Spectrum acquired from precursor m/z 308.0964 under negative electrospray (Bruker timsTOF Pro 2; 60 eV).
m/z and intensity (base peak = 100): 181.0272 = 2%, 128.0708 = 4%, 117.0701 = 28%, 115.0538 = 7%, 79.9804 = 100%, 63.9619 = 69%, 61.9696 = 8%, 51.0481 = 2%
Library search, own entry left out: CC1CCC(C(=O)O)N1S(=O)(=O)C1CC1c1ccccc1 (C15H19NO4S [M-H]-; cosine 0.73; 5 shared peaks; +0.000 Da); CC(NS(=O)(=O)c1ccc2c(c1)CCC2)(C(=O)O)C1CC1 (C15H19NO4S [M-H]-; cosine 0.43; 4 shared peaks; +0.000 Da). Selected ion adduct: [M-H]-. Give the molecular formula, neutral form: C15H19NO4S. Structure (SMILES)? O=C(O)C(CC1CC1)NS(=O)(=O)C1CC1c1ccccc1.
